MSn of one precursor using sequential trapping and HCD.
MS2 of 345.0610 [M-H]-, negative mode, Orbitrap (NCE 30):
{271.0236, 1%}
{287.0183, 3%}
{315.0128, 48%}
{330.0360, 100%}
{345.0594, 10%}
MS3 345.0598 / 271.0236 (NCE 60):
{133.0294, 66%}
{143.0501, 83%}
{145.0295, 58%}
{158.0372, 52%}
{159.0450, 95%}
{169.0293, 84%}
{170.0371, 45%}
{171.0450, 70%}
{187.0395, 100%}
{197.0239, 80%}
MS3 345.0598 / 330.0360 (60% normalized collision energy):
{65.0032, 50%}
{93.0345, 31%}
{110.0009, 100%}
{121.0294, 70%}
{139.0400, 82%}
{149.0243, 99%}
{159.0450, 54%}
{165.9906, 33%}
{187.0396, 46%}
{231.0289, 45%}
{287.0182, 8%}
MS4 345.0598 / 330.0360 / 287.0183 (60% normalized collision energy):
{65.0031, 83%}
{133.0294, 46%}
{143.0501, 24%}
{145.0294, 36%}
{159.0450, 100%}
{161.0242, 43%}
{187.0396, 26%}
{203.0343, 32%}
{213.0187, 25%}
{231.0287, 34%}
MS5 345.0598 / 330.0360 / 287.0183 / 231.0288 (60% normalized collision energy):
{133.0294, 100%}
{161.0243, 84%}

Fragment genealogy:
C17H13O8-, minus C3H6O2 gives C14H7O6-
C17H13O8-, minus CH3 gives C16H10O8-, minus C2H3O gives C14H7O7-, minus C2O2 gives C12H7O5-
FORMULA	C17H14O8
CLASS	O-methylated flavonoids
NP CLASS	Shikimates and Phenylpropanoids; Flavonoids
SMILES	O=c1c(OC)c(-c2ccc(O)c(O)c2)oc2cc(O)c(OC)c(O)c12
NAME	Axillarin
